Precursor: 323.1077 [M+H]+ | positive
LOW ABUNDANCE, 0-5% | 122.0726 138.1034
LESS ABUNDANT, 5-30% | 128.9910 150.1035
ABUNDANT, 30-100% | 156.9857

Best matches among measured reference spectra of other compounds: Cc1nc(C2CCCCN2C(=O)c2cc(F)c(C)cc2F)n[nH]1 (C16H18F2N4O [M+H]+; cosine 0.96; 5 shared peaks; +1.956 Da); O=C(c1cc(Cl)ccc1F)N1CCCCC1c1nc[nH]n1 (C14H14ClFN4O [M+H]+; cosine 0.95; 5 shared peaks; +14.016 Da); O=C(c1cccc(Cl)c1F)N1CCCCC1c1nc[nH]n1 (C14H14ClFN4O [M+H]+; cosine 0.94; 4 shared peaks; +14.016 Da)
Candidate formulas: C15H16ClFN4O (+2.3 ppm), C9H17F3N2O7 (+5.1 ppm), C12H20ClFN4OS (-8.1 ppm); 67 CHNOPSFCl formulas within 10 ppm
Empirical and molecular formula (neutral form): C15H16ClFN4O
Proposed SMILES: Cc1nc(C2CCCCN2C(=O)c2cccc(F)c2Cl)n[nH]1
Name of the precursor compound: 1-(2-chloro-3-fluorobenzoyl)-2-(5-methyl-1H-1,2,4-triazol-3-yl)piperidine
Instrument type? Bruker timsTOF Pro 2
Collision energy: 40 eV
CCS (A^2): 170.1
